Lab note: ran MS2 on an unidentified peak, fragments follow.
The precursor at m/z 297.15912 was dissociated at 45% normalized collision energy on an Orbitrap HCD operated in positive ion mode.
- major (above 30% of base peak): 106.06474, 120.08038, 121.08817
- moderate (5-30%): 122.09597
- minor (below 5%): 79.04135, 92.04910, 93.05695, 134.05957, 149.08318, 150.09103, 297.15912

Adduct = [M+H]+
Fragments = 149.08318 C9H11NO+; 122.09597 C8H12N+; 121.08817 C8H11N+; 120.08038 C8H10N+; 106.06474 C7H8N+
Formula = C18H20N2O2
Smiles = COc1ccc2c(c1)CCN2C(=O)C(C)(C)c1cccnc1
